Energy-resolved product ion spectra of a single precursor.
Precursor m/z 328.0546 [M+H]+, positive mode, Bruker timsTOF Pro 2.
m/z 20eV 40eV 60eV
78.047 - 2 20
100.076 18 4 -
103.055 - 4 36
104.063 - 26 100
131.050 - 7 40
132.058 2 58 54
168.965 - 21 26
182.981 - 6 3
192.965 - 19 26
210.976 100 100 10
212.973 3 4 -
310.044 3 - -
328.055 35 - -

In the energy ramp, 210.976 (C9H8BrO+) starts as the base peak and 104.063 (C8H8+) ends as it.
Neutral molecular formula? C14H18BrNO3
Please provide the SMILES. CCc1ccc(Br)cc1C(=O)N1CC(O)CC(O)C1
